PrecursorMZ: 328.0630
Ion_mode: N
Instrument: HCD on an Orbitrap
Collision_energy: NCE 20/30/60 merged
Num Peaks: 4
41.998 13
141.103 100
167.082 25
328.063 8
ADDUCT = [M-H]-
CANDIDATE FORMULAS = C8H14F3N7S2 (-0.4 ppm), C7H16ClF4N5OS (+0.8 ppm), C14H17Cl2N3O2 (+1.5 ppm), C14H13F2NO6 (-2.5 ppm), C10H15ClF3N5S (+4.2 ppm); 37 CHNOPSFCl formulas within 5 ppm
FORMULA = C14H17Cl2N3O2
DIAGNOSTIC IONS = 41.998 = cyanate
SMILES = O=C(NNC(=O)C1CCCCC1)Nc1ccc(Cl)c(Cl)c1
NAME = 2-(cyclohexylcarbonyl)-N-(3,4-dichlorophenyl)hydrazinecarboxamide
